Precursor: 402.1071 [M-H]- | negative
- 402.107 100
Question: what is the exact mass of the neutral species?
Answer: 403.1144
Question: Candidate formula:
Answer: C20H16F3N3O3
Question: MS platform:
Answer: Orbitrap ID-X
Question: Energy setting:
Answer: NCE 20%
